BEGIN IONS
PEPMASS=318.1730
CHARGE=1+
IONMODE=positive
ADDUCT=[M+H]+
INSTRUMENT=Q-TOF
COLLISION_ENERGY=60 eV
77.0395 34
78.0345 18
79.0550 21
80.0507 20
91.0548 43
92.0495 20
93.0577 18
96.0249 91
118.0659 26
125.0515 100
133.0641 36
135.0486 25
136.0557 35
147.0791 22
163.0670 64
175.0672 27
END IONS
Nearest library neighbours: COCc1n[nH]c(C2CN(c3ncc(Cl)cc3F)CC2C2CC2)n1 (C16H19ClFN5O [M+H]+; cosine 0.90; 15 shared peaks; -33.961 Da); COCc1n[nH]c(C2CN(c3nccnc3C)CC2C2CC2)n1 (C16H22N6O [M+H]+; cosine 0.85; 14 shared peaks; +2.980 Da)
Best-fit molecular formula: C16H20FN5O
Predicted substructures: methoxy; pyridine; pyrrolidine; aryl fluoride
Translate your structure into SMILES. COCc1n[nH]c(C2CN(c3ncccc3F)CC2C2CC2)n1
